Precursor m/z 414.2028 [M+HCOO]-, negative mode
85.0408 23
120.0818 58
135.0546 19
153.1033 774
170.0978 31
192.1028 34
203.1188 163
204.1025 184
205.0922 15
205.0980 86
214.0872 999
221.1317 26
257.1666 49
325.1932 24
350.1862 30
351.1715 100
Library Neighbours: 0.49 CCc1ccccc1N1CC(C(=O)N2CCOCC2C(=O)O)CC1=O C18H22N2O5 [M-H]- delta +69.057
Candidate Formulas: C21H27N3O3 (-1.7 ppm), C16H36ClN3S2 (+1.8 ppm), C19H26F3N3O (+4.9 ppm); 46 CHNOPSFCl formulas within 10 ppm
Formula: C21H27N3O3
Fragments: 351.1715 C21H23N2O3-; 214.0872 C13H12NO2-; 204.1025 C12H14NO2-; 203.1188 C12H15N2O-; 153.1033 C8H13N2O-
Groups: amide; lactam; benzene ring; pyrrolidine
Smiles: Cc1cccc(N2CC(C(=O)N3CC4CCCC4C3C(N)=O)CC2=O)c1C
Instrument: Bruker timsTOF Pro 2
Collision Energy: 40 eV
Ccs: 203.2
